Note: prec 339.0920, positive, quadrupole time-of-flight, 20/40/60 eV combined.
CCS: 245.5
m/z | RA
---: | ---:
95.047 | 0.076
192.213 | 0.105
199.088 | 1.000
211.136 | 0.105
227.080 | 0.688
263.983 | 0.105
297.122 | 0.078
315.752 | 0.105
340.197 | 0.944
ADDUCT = [M+H]+
FORMULA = C14H15FN4O3S
NAME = 3-fluoro-2-methyl-N-{5-methyl-4-oxo-4H,5H,6H,7H-pyrazolo[1,5-a]pyrazin-2-yl}benzene-1-sulfonamide
SMILES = Cc1c(F)cccc1S(=O)(=O)Nc1cc2n(n1)CCN(C)C2=O
